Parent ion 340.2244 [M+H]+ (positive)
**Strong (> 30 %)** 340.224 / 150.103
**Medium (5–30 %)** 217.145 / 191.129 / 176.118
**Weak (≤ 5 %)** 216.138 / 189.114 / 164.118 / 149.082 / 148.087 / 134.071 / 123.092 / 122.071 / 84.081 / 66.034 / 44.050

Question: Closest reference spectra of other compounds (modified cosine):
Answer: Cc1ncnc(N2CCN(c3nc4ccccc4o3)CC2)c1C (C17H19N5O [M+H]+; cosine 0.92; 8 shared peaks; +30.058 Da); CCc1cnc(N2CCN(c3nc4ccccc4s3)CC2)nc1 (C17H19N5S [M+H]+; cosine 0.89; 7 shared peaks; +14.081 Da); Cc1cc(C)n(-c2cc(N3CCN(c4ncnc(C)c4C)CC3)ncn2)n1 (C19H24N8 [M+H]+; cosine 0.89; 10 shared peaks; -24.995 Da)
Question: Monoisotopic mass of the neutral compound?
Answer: 339.2171
Question: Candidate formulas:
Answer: C18H25N7 (-0.1 ppm), C14H30FN3O5 (+0.5 ppm), C20H28F3N (-0.8 ppm), C15H31F2N3OS (+4.5 ppm); 12 CHNOPSFCl formulas within 5 ppm
Question: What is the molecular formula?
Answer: C18H25N7
Question: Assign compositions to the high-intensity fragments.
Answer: 217.145 C12H17N4+; 191.129 C10H15N4+; 176.118 C10H14N3+; 150.103 C8H12N3+
Question: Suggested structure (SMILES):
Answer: Cc1ncnc(N2CCN(c3ccnc(N4CCCC4)n3)CC2)c1C
Question: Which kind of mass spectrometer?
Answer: Orbitrap ID-X
Question: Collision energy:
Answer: merged NCE 20/60
